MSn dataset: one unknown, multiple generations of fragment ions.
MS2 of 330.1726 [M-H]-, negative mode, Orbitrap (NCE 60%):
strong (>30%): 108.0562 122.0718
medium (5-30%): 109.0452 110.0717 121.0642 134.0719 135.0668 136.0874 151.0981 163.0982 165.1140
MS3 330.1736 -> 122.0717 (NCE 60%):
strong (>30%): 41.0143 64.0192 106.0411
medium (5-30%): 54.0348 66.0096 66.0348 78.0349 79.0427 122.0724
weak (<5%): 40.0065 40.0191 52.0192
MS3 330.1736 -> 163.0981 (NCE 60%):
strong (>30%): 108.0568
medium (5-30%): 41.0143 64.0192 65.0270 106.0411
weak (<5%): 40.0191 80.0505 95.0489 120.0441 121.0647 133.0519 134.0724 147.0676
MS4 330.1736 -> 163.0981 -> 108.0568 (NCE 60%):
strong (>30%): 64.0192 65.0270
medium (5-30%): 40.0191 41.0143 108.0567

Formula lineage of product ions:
C17H21FN5O- -(C11H13FN2O)-> C6H8N3-
C17H21FN5O- -(C9H10FNO)-> C8H11N4- -(C3H5N)-> C5H6N3-
FORMULA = C17H22FN5O
SMILES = C1CC(c2n[nH]c(C)n2)CN1CC(=O)NCc1ccc(C)c(F)c1
